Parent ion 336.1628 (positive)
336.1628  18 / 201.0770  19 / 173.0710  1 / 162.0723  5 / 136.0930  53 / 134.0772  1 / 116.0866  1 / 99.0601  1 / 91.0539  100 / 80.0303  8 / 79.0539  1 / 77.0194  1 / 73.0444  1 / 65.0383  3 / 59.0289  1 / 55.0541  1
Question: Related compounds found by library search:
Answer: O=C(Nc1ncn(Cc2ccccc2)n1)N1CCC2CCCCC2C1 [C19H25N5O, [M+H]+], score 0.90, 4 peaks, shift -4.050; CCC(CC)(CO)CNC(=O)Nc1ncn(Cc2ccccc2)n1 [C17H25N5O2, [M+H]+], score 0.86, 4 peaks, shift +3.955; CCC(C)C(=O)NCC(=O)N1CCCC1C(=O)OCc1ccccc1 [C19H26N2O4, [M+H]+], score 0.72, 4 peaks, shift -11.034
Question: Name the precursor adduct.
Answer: [M+H]+
Question: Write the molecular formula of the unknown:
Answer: C16H19F2N5O
Question: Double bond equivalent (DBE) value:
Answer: 9
Question: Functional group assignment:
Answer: urea, benzene ring, piperidine
Question: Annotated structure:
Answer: O=C(Nc1cn(Cc2ccccc2)nn1)N1CCCCC1C(F)F
Question: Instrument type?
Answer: Orbitrap ID-X
Question: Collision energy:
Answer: stepped or merged NCE 20/30/60
